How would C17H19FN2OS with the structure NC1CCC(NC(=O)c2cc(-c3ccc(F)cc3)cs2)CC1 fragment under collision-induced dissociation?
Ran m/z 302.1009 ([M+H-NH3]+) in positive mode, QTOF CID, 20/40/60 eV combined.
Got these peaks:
# +++ [above 30% of base peak]
81.0703	133.0454	205.0123	222.0387	302.1014
# ++ [5-30%]
79.0547	115.0546	146.0530	159.0267	179.0330	207.0094
# + [below 5%]
177.0172
Ion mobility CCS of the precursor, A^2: 174.1
